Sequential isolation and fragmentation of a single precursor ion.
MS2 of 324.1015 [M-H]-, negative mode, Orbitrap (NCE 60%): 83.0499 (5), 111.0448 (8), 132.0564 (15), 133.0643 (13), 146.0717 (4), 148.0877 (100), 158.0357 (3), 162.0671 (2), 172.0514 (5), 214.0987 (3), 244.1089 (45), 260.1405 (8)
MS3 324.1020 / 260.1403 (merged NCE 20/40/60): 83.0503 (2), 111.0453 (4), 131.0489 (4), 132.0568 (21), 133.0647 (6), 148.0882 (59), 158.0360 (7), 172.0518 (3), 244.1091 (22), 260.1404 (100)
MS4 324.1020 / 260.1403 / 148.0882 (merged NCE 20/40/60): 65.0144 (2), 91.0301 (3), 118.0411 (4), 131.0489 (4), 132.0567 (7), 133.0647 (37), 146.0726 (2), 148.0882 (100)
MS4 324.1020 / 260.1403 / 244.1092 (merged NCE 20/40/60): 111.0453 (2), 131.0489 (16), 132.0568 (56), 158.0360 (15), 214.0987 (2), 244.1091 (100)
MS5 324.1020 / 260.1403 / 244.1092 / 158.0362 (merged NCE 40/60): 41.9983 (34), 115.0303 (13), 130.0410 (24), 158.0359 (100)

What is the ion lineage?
C14H18N3O4S-, minus O2S gives C14H18N3O2-, minus C6H8O2 gives C8H10N3-
C14H18N3O4S-, minus O2S gives C14H18N3O2-, minus CH4 gives C13H14N3O2-
Formula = C14H19N3O4S
Smiles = CN1c2ccc(NC(=O)C3CCOCC3)cc2N(C)S1(=O)=O
